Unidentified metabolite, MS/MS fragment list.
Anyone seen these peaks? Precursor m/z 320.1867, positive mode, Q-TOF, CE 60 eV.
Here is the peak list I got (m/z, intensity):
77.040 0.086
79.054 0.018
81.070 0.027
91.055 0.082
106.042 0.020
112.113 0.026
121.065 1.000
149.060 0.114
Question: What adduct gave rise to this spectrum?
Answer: [M+H]+
Question: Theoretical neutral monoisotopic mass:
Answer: 319.1784
Question: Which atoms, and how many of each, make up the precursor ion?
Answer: C18H26NO4+
Question: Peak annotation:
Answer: 149.060 C9H9O2+, 121.065 C8H9O+, 77.040 C6H5+
Question: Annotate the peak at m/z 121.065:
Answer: C8H9O+
Question: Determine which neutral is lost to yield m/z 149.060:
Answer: C9H17NO2
Question: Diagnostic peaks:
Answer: 91.055 = benzyl/tropylium, 77.040 = phenyl
Question: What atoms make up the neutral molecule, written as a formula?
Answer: C18H25NO4
Question: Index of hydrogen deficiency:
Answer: 7
Question: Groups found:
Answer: amide, alcohol, methoxy, benzene ring
Question: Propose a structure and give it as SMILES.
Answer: COc1ccc2c(c1)OCC2CC(=O)N(C)CC1CCCC1O
